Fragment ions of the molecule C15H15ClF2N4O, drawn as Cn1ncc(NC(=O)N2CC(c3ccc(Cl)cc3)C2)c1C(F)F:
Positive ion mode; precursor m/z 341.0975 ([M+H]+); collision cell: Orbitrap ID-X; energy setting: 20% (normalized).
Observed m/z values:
strong (>30%): 151.0309 [C9H8Cl+] 154.0411 [C6H5FN3O+] 321.0913 [C15H15ClFN4O+]
medium (5-30%): 125.0152 [C7H6Cl+] 151.0613 [C6H7N4O+] 183.0678 [C7H8FN4O+]
weak (<5%): 115.0544 [C9H7+] 136.0506 [C6H6N3O+] 163.0616 [C7H7N4O+] 171.0678 [C6H8FN4O+] 174.0475 [C6H6F2N3O+] 177.0771 [C8H9N4O+] 301.0855 [C15H14ClN4O+] 341.0973 [C15H16ClF2N4O+]
